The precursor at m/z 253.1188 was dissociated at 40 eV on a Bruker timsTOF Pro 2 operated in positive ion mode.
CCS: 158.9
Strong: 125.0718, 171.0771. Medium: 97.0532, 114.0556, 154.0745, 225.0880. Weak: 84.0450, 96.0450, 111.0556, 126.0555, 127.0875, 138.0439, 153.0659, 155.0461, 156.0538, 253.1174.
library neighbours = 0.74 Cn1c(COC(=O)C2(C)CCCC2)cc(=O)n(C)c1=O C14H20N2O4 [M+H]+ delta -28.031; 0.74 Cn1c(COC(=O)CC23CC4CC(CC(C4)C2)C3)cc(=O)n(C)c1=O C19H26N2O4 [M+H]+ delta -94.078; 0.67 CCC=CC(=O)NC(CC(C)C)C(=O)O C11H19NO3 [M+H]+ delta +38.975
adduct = [M+H]+
candidate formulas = C12H22ClFS (+0.2 ppm), C12H16N2O4 (+2.0 ppm), C10H13FN6O (-7.8 ppm); 15 CHNOPSFCl formulas within 10 ppm
formula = C12H16N2O4
smiles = C1CCC1C(=O)OCc1cc(=O)n(C)c(=O)n1C
